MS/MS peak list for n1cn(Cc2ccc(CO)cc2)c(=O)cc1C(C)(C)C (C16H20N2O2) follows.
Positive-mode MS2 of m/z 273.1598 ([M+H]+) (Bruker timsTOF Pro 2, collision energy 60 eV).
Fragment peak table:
- 77.0393, 999 (C6H5+)
- 91.0548, 674 (C7H7+)
- 138.0792, 184 (C7H10N2O+)
- 123.0558, 151
- 93.0705, 135 (C7H9+)
- 153.1028, 88 (C8H13N2O+)
- 137.0715, 80 (C7H9N2O+)
- 109.0768, 72 (C6H9N2+)
- 81.0707, 46 (C6H9+)
- 79.0549, 39 (C6H7+)
- 110.0845, 37 (C6H10N2+)
- 103.0552, 31 (C8H7+)
- 70.0296, 23
- 95.0608, 20
